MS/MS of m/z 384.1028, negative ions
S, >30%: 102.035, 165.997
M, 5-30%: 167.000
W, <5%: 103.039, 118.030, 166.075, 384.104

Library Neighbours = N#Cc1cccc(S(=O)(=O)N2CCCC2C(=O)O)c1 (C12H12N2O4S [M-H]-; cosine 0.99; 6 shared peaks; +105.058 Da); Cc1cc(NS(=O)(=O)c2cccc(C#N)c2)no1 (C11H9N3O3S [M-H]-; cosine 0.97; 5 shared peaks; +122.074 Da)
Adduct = [M-H]-
Formula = C19H19N3O4S
Fragments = 165.997 C7H4NO2S-; 102.035 C7H4N-
Rdbe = 12
Smiles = c1ccc(S(=O)(=O)NC(C(=O)N2CCOCC2)c2ccccc2)cc1C#N
Instrument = Bruker timsTOF Pro 2
Collision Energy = 40 eV
Ccs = 185.2
